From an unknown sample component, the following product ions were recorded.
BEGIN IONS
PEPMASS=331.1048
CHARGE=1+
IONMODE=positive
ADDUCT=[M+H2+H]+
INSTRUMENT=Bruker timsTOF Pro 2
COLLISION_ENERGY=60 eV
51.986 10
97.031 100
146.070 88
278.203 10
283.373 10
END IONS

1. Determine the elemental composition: C15H12F4N2O2
2. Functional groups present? amide; methoxy; benzene ring; pyridine; trifluoromethyl; aryl fluoride
3. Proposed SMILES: Fc1cnccc1C(=O)N(CC(F)(F)F)c1ccccc1OC
